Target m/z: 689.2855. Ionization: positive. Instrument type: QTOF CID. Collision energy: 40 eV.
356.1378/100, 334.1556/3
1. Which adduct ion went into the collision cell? [2M+Na]+
2. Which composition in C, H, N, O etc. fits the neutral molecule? C20H19N3O2
3. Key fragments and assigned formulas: 356.1378 C20H19N3NaO2+
